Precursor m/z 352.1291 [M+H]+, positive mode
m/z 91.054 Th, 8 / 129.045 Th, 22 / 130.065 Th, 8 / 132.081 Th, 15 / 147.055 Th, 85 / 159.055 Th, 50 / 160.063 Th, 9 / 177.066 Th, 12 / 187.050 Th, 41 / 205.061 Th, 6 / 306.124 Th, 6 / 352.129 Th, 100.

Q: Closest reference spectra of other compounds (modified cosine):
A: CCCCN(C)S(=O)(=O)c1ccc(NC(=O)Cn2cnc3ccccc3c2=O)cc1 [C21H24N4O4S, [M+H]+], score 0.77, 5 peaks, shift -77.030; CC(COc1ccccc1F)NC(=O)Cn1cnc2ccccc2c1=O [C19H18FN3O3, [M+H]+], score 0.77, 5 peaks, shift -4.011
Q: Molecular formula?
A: C19H17N3O4
Q: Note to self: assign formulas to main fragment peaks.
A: 187.050 C10H7N2O2+, 159.055 C9H7N2O+, 147.055 C8H7N2O+
Q: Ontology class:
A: Organic acids and derivatives > Carboxylic acids and derivatives > Amino acids, peptides, and analogues
Q: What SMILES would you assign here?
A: O=C(Cn1cnc2ccccc2c1=O)NC(Cc1ccccc1)C(=O)O
Q: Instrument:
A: Orbitrap ID-X
Q: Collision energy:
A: NCE 20/30/45/60 merged
